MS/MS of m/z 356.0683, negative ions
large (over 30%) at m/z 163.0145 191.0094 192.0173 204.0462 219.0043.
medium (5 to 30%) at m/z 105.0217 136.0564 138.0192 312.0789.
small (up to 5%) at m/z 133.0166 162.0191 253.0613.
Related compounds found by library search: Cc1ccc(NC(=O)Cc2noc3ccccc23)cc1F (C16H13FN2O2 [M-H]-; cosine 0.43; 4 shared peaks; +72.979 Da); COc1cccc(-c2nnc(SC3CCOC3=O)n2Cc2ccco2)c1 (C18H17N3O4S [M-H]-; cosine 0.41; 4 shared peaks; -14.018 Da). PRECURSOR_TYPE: [M-H]-. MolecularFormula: C17H12FN3O5. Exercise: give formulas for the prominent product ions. 219.0043 C9H3N2O5-, 192.0173 C8H4N2O4-, 191.0094 C8H3N2O4-. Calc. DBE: 13. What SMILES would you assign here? c1(=O)oc2cc([N+](=O)[O-])ccc2n1CC(=O)N1CCc2ccc(F)cc21. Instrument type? Orbitrap ID-X. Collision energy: NCE 30%.
